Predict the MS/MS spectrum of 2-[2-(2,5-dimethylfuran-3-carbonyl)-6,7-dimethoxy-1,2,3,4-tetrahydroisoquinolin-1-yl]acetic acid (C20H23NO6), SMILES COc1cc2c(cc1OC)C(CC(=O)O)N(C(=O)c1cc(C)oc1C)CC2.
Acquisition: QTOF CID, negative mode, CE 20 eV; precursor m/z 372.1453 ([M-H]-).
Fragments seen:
INTENSE:
328.155 [C19H22NO4-]	372.146 [C20H22NO6-]
MODERATE:
147.045 [C9H7O2-]	162.069 [C10H10O2-]	177.092 [C11H13O2-]
CCS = 210.1
